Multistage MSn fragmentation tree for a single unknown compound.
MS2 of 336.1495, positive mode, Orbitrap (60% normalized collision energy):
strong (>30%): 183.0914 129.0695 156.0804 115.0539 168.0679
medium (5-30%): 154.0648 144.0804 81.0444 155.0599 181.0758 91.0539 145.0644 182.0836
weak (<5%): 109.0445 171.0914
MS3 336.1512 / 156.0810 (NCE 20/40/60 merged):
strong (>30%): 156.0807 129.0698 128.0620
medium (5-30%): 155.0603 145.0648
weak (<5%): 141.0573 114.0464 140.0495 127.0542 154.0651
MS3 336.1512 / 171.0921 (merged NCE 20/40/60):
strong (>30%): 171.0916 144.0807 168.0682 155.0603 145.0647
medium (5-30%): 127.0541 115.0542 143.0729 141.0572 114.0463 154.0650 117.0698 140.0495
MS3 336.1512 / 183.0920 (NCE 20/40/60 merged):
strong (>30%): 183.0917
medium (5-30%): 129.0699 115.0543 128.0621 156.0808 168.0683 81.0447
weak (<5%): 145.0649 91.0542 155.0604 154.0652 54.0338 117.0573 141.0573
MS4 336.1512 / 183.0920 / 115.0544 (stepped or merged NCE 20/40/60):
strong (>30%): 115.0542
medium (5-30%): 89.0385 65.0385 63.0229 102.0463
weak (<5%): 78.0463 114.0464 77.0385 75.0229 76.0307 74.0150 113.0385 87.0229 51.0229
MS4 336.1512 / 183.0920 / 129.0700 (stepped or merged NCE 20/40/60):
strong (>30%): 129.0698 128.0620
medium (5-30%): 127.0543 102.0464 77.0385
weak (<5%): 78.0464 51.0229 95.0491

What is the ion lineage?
C20H19FN3O+, minus C9H9FN2O gives C11H10N+
C20H19FN3O+, minus C9H8FNO gives C11H11N2+
C20H19FN3O+, minus C8H8FNO gives C12H11N2+, minus C3H4N2 gives C9H7+
C20H19FN3O+, minus C8H8FNO gives C12H11N2+, minus C2H2N2 gives C10H9+
{"adduct": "[M+H]+", "formula": "C20H18FN3O", "smiles": "O=C(Cc1ccccc1F)N1CCc2[nH]cnc2C1c1ccccc1", "name": "2-(2-FLUOROPHENYL)-1-{4-PHENYL-1H,4H,5H,6H,7H-IMIDAZO[4,5-C]PYRIDIN-5-YL}ETHAN-1-ONE"}
